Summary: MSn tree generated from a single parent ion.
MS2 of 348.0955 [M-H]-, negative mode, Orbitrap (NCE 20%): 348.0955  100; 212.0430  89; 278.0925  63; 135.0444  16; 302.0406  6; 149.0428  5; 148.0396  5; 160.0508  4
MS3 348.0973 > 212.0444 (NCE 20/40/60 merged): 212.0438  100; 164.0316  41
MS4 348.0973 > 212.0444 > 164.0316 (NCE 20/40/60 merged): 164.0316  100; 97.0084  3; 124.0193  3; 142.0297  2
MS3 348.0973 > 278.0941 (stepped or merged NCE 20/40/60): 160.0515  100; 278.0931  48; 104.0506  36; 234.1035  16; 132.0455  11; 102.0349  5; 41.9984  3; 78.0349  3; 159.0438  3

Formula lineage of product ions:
C17H13F3N3O2- -(C8H8O2)-> C9H5F3N3- -(FHN2)-> C9H4F2N-
C17H13F3N3O2- -(CHF3)-> C16H12N3O2-
FORMULA	C17H14F3N3O2
SMILES	Cc1cccc(C(=O)N2N=C(c3ccncc3)CC2(O)C(F)(F)F)c1
